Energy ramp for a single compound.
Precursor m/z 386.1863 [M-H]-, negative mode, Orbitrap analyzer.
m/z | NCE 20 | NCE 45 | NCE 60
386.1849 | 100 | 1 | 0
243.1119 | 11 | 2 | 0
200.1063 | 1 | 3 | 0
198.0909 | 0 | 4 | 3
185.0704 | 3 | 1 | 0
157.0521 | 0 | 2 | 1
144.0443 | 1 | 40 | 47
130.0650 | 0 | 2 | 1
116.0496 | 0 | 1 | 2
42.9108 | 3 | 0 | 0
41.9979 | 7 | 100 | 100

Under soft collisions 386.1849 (C24H24N3O2-) leads; under hard collisions 41.9979 (CNO-) leads.
Q: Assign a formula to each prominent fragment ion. 243.1119 C14H15N2O2-; 144.0443 C9H6NO-; 41.9979 CNO-. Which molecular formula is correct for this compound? C24H25N3O2. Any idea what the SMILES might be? CC(C)Cn1cc(C(=O)NCCc2c[nH]c3ccccc23)c2ccccc2c1=O.
